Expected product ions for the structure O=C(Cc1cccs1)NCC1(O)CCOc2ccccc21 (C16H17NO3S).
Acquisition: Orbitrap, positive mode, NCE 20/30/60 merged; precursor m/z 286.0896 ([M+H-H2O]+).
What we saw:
peak(97.0103, 66) [C5H5S+]
peak(115.0540, 14) [C9H7+]
peak(117.0696, 54) [C9H9+]
peak(142.0321, 9) [C6H8NOS+]
peak(145.0646, 100) [C10H9O+]
peak(162.0913, 97) [C10H12NO+]
peak(286.0898, 30) [C16H16NO2S+]
